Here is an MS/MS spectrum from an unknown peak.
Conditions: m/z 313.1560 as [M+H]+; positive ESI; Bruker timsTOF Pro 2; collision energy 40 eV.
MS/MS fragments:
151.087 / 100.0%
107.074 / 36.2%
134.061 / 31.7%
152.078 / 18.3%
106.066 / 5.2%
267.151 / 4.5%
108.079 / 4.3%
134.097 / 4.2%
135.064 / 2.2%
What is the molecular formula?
C18H20N2O3
Give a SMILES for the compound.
CCC(NC(=O)Cc1ccc(C)nc1)(C(=O)O)c1ccccc1
